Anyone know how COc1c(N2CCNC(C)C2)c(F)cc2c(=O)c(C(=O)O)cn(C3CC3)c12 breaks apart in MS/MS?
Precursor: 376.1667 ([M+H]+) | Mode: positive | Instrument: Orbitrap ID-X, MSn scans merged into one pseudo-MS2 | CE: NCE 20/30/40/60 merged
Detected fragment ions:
122.0399; 8 | 150.0348; 13 | 192.0453; 16 <C10H7FNO2+> | 219.0562; 40 <C11H8FN2O2+> | 220.0642; 7 <C11H9FN2O2+> | 220.0766; 6 <C12H11FNO2+> | 245.0717; 38 <C13H10FN2O2+> | 245.1080; 15 <C14H14FN2O+> | 259.0872; 16 <C14H12FN2O2+> | 260.0949; 7
261.1028; 38 | 274.1108; 18 <C15H15FN2O2+> | 275.1186; 6 <C15H16FN2O2+> | 289.1342; 37 <C16H18FN2O2+> | 332.1765; 51 <C18H23FN3O2+> | 376.1663; 100 <C19H23FN3O4+>
